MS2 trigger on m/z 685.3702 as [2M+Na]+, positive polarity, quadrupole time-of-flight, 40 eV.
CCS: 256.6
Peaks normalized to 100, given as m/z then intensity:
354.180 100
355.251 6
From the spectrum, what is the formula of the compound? C18H25N3O3.
